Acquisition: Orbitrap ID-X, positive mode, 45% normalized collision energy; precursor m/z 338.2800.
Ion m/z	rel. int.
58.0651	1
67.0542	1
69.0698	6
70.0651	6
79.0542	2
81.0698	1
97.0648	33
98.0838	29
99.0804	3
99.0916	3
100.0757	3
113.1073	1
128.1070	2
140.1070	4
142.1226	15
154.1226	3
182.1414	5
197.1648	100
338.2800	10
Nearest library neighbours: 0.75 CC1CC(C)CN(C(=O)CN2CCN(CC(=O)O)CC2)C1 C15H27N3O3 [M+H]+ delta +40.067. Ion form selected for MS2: [M+H]+. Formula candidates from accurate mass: C19H35N3O2 (-0.6 ppm), C14H36ClN7 (+1.9 ppm), C12H35N9S (-2.6 ppm), C12H32FN9O (+4.0 ppm), C16H36FN3O3 (-4.0 ppm). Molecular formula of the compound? C19H35N3O2. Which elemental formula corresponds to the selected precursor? C19H36N3O2+. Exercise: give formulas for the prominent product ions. 197.1648 C11H21N2O+; 98.0838 C5H10N2+; 97.0648 C6H9O+. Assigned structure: CC1CCCC(NC(=O)CN2CCN(CCC3CCOC3)CC2)C1.
